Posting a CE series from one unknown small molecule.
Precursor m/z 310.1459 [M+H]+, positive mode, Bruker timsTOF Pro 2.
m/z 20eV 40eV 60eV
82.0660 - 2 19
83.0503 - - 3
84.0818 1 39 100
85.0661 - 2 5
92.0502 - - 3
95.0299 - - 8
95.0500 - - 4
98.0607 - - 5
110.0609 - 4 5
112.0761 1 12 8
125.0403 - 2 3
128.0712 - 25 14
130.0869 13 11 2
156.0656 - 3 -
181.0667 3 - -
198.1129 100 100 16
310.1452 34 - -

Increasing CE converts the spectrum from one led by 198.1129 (C10H16NO3+) to one led by 84.0818 (C5H10N+).
Assigned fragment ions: 198.1129 C10H16NO3+, 130.0869 C6H12NO2+, 128.0712 C6H10NO2+, 112.0761 C6H10NO+, 84.0818 C5H10N+, 82.0660 C5H8N+. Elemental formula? C16H20FNO4. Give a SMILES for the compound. CC1(C(=O)O)CCN(C(=O)CCCOc2ccc(F)cc2)C1.
